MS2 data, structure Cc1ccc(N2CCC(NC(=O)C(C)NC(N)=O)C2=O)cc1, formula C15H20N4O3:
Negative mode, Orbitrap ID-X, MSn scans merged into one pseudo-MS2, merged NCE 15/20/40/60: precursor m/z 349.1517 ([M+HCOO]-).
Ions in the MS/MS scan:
41.998 (7, CNO-), 44.998 (21), 86.061 (6, C4H8NO-), 106.066 (5, C7H8N-), 113.072 (72, C5H9N2O-), 141.067 (8, C6H9N2O2-), 260.140 (100, C14H18N3O2-), 303.146 (34, C15H19N4O3-)
